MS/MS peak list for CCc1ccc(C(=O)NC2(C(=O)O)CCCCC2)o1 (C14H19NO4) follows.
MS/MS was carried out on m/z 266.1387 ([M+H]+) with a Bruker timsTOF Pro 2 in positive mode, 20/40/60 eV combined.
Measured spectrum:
mass/charge | 123.045 | 220.134 | 98.097 | 108.021 | 67.054
RA | 100 | 52 | 8 | 3 | 3
ann | C7H7O2+ | C13H18NO2+ | C6H12N+ | C6H4O2+ | C5H7+
Collision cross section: 158.0
